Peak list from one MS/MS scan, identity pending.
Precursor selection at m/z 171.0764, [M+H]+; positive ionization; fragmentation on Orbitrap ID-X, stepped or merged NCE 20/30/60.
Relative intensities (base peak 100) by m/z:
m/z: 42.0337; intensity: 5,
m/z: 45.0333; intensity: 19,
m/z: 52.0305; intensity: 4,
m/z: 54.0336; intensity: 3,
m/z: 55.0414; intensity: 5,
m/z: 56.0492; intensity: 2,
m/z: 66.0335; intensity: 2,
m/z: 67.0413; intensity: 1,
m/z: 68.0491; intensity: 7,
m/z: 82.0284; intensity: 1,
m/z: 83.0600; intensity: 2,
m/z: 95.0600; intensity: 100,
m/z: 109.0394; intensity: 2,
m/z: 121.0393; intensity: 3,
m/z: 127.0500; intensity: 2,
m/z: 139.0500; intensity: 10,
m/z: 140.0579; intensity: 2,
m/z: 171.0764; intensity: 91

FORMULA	C7H10N2O3
GROUPS	carboxylic acid, methoxy, pyrazole
SMILES	COCc1nn(C)cc1C(=O)O
NAME	3-(methoxymethyl)-1-methyl-1H-pyrazole-4-carboxylic acid
